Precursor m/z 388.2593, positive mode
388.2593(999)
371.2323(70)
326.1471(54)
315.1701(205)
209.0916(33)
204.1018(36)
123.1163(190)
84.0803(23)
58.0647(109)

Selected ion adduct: [M+H]+. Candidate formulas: C22H33N3O3 (-0.4 ppm), C18H37F3NO2P (+1.6 ppm), C15H33N9OS (-2.2 ppm), C16H34N7O2P (+2.2 ppm); 16 CHNOPSFCl formulas within 5 ppm. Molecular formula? C22H33N3O3. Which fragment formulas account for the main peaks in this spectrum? 315.1701 C18H23N2O3+, 123.1163 C9H15+, 58.0647 C3H8N+. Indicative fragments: 84.0803 = tetrahydropyridinium (piperidine type). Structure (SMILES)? CC1OCC(=O)N(Cc2ccccc2)C1C(=O)NC1CC(C)(C)NC(C)(C)C1. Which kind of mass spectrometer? Orbitrap ID-X. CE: NCE 20.
